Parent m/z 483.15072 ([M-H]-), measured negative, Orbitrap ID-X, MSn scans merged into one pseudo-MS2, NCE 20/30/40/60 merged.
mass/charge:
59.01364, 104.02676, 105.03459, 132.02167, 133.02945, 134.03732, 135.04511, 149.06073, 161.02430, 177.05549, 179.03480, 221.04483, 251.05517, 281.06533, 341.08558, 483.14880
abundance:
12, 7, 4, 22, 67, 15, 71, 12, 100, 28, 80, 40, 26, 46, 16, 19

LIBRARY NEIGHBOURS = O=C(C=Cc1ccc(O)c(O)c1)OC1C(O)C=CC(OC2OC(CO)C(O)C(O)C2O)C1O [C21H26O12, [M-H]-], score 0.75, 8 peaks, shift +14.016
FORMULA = C22H28O12
SMILES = CC(COC1OC(COC(=O)C=Cc2ccc(O)c(O)c2)C(O)C(O)C1O)C1(O)COC(=O)C1
